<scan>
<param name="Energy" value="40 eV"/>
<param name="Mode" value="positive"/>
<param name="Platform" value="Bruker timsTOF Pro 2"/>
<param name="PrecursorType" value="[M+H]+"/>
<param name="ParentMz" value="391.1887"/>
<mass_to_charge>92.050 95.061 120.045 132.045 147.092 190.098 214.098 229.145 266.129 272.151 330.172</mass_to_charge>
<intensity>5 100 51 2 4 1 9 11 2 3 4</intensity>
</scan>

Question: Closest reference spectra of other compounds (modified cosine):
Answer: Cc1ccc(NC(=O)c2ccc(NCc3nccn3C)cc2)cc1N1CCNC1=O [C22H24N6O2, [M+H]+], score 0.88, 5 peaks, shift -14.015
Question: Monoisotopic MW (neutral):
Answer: 390.1804
Question: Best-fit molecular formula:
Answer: C21H22N6O2
Question: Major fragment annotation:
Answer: 330.172 C20H20N5+; 214.098 C12H12N3O+; 120.045 C7H6NO+; 95.061 C5H7N2+; 92.050 C6H6N+
Question: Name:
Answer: 6-(4-{[(1-methyl-1H-imidazol-2-yl)methyl]amino}benzamido)-2,3-dihydro-1H-indole-1-carboxamide
Question: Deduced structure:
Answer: Cn1ccnc1CNc1ccc(C(=O)Nc2ccc3c(c2)N(C(N)=O)CC3)cc1
